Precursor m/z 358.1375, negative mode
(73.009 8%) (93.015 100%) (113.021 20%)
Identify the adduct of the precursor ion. [M-H]-
Which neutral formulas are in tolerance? C19H19F2N3O2 (+0.7 ppm), C12H30N3O3PS2 (-5.1 ppm), C15H25ClF3NO3 (-7.6 ppm); 69 CHNOPSFCl formulas within 10 ppm
State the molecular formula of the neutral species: C19H19F2N3O2
PRECURSOR_FORMULA: C19H18F2N3O2-
Annotate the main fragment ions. 113.021 C6H3F2-, 73.009 C6H-
RDB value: 11
Best-matching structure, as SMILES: O=C(NCc1cccnc1)C1CCN(C(=O)c2ccc(F)cc2F)CC1
Instrument: Bruker timsTOF Pro 2
Collision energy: 60 eV
Collision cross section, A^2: 189.1
